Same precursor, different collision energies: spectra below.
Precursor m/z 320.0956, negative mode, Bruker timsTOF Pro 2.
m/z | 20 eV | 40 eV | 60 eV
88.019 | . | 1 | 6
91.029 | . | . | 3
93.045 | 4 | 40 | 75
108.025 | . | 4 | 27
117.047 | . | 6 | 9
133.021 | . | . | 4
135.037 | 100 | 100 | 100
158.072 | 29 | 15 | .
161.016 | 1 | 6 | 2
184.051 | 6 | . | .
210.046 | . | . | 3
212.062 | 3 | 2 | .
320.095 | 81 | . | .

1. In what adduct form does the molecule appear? [M-H]-
2. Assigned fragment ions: 158.072 C9H8N3-; 135.037 C7H4FN2-; 108.025 C6H3FN-; 93.045 C5H5N2-
3. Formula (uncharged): C17H12FN5O
4. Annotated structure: Cc1c(C(=O)Nc2ccc(F)c(C#N)c2)cnn1-c1ccccn1
5. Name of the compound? N-(3-cyano-4-fluorophenyl)-5-methyl-1-(pyridin-2-yl)-1H-pyrazole-4-carboxamide
